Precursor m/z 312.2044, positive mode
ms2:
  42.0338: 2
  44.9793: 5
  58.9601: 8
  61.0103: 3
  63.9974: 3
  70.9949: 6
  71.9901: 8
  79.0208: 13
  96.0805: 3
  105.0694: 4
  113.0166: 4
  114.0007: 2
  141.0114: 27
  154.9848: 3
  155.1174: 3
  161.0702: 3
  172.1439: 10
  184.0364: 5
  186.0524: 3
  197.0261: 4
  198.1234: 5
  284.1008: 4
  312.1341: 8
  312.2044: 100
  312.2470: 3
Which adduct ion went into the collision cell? [M+Na]+
Composition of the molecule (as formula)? C17H27N3O
Canonical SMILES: O=C(Cn1cc(C2CCC2)cn1)N(C)CC1CCCCC1
MS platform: Orbitrap ID-X, MSn scans merged into one pseudo-MS2
Collision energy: merged NCE 20/40/45/60
